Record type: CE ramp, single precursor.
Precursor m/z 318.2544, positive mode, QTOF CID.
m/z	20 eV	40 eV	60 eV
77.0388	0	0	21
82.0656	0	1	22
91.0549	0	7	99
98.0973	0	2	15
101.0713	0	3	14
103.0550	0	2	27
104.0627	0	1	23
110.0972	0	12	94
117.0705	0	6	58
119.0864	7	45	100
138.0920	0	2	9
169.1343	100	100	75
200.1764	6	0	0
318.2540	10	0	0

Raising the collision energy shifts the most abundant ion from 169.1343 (C9H17N2O+) to 119.0864 (C9H11+).
ADDUCT: [M+H]+
FRAGMENTS: 169.1343 C9H17N2O+, 119.0864 C9H11+, 117.0705 C9H9+, 110.0972 C7H12N+, 104.0627 C8H8+, 103.0550 C8H7+, 101.0713 C4H9N2O+, 98.0973 C6H12N+
FORMULA: C19H31N3O
SMILES: CNC(=O)CN1CCC(CN(C)C(C)c2cccc(C)c2)CC1
